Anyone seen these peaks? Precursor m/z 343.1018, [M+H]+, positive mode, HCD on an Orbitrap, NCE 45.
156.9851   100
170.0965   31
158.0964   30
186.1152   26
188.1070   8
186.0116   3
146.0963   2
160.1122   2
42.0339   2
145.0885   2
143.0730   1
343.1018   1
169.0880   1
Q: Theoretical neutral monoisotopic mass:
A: 342.0935
Q: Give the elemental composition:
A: C19H16ClFN2O
Q: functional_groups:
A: amide, benzene ring, indole, aryl fluoride, aryl chloride
Q: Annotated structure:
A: Cn1cc2c3c(cccc31)CN(C(=O)c1cc(F)ccc1Cl)CC2
Q: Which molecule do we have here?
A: (2-CHLORO-5-FLUOROPHENYL)(1-METHYL-1,3,4,6-TETRAHYDRO-5H-AZEPINO[5,4,3-CD]INDOL-5-YL)METHANONE
